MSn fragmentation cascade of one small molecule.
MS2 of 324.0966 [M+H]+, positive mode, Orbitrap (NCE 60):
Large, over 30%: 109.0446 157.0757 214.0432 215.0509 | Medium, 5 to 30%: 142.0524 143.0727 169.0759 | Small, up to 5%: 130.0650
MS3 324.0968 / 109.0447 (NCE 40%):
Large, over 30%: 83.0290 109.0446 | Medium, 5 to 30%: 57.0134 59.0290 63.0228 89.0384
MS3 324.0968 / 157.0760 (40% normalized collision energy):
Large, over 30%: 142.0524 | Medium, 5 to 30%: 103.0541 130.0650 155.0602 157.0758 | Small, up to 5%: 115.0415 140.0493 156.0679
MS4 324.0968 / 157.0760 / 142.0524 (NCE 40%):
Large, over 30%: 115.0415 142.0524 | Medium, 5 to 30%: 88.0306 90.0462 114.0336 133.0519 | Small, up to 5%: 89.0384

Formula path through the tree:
C18H15FN3S+, minus C11H9N3S gives C7H6F+
What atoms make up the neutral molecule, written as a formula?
C18H14FN3S
Q: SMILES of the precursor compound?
Cc1cc2nnc(SCc3ccccc3F)n2c2ccccc12
